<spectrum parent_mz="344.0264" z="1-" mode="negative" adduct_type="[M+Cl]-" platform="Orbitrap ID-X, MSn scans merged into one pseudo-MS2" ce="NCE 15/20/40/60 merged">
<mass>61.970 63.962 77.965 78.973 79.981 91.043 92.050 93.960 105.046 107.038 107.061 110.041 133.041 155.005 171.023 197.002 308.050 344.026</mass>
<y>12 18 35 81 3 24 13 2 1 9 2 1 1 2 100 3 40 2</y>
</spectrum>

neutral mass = 309.0583
candidate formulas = C10H10F3N3O5 (-0.8 ppm), C9H16F4NO2PS (-1.8 ppm), C7H17ClFN3O5S (+2.8 ppm), C13H9F2N3O4 (+2.9 ppm), C13H12FN3O3S (-4.3 ppm); 32 CHNOPSFCl formulas within 5 ppm
formula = C13H12FN3O3S
fragments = 308.050 C13H11FN3O3S-; 78.973 HNO2S-; 77.965 NO2S-
smiles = NS(=O)(=O)c1ccc(NC(=O)Nc2ccc(F)cc2)cc1
